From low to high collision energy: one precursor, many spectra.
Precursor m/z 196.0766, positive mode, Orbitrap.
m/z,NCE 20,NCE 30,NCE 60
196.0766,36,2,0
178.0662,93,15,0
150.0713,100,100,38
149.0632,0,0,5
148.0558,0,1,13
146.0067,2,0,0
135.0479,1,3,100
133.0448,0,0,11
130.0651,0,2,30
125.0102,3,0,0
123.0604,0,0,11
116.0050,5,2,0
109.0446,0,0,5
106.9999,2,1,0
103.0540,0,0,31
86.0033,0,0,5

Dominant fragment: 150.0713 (C9H9FN+) at low energy, 135.0479 (C8H6FN+) at high energy.
Question: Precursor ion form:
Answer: [M+H]+
Question: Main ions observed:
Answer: 178.0662 C10H9FNO+; 150.0713 C9H9FN+; 148.0558 C9H7FN+; 135.0479 C8H6FN+; 133.0448 C9H6F+; 130.0651 C9H8N+; 123.0604 C8H8F+; 103.0540 C8H7+
Question: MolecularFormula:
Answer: C10H10FNO2
Question: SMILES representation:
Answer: O=C(O)C1CNc2ccc(F)cc2C1
